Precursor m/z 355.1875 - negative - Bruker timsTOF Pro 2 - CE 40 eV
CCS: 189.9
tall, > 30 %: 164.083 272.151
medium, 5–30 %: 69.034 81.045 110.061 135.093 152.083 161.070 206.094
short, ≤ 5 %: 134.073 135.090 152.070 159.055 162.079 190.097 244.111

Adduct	[M-H]-
Formula	C18H24N6O2
Smiles	Cc1c(NC(=O)C2CCC(=O)N(C3CC3)C2c2nccn2C)cnn1C
